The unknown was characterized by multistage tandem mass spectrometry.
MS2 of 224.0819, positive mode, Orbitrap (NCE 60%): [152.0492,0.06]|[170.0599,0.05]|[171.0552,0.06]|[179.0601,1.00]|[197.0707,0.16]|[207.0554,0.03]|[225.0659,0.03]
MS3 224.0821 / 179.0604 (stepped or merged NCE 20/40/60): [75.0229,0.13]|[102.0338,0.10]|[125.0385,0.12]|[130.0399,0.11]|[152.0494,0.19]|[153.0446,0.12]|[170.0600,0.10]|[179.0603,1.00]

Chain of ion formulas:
C13H10N3O+, minus CH3NO gives C12H7N2+
Adduct	[M+H]+
Formula	C13H9N3O
Name	phenazine-1-carboxamide
Smiles	NC(=O)c1cccc2nc3ccccc3nc12
Main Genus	Pseudomonas
